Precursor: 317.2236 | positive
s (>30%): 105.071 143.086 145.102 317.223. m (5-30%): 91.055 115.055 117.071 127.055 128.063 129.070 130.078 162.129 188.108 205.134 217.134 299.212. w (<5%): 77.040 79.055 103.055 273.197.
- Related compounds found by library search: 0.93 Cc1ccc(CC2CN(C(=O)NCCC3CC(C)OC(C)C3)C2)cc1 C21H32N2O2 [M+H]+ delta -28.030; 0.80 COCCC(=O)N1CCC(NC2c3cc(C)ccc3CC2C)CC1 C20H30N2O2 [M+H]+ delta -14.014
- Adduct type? [M+H]+
- Candidate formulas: C19H28N2O2 (+3.9 ppm), C16H29F5 (-8.3 ppm), C24H28 (-8.8 ppm); 13 CHNOPSFCl formulas within 10 ppm
- MolecularFormula: C19H28N2O2
- Diagnostic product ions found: 91.055 = benzyl/tropylium
- Proposed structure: Cc1ccc(CC2CN(C(=O)NCC3CC(C)OC3C)C2)cc1
- MS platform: Bruker timsTOF Pro 2
- Energy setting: stepped 20/40/60 eV
